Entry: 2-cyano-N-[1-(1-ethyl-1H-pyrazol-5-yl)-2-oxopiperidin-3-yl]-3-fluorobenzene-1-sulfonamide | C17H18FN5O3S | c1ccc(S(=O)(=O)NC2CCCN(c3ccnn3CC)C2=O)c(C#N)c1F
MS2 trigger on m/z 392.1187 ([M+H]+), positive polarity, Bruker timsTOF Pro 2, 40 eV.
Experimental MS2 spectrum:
strong (>30%): 124.0871 [C6H10N3+] 136.0873 [C7H10N3+] 151.0985 164.1184 [C9H14N3+] 167.9920 [C7H3FNOS+] 179.1293 [C9H15N4+] 186.0024 [C7H5FNO2S+] 205.0774
Ion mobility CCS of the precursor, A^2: 185.7
